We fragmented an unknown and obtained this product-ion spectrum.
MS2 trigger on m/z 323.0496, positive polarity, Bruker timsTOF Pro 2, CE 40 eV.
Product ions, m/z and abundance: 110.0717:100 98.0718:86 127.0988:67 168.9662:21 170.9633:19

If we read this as [M+H]+, the neutral should be 323.0496 - 1.0073 = 322.0423 Da.
Allowing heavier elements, C13H15BrN4O fits at -1.9 ppm (RDBE 8).
Assigned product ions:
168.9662 C7H6Br+, loss of C6H10N4O
127.0988 C5H11N4+, loss of C8H5BrO
110.0717 C5H8N3+, loss of C8H8BrNO
98.0718 C4H8N3+, loss of C9H8BrNO
Substructures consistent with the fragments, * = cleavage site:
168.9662 *Cc1cccc(Br)c1
127.0988 *NCc1nnc(C)n1C
110.0717 *Cc1nnc(C)n1C
98.0718 *c1nnc(C)n1C
The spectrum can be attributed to 2-(3-bromophenyl)-N-[(4,5-dimethyl-4H-1,2,4-triazol-3-yl)methyl]acetamide, C13H15BrN4O, N(Cc1nnc(C)n1C)C(=O)Cc1cccc(Br)c1.
